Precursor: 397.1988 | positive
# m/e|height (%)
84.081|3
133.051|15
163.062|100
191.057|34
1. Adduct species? [M+H]+
2. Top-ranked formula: C20H24N6O3
3. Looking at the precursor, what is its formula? C20H25N6O3+
4. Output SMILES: COc1cccc(NC2CCN(C(=O)Cn3cnc4c(cnn4C)c3=O)CC2)c1
5. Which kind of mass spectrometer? Bruker timsTOF Pro 2
6. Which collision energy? 40 eV
7. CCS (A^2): 190.2
